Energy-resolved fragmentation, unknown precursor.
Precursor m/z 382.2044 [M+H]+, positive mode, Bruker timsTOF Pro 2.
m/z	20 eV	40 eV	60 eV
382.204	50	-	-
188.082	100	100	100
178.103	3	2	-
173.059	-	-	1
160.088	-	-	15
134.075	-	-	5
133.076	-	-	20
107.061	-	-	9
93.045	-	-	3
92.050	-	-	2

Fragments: 188.082 C10H10N3O+
Formula: C21H24FN5O
Smiles: Cc1cc(C)n2nc(C)c(C(=O)NC3CCN(c4cccc(F)c4)CC3)c2n1
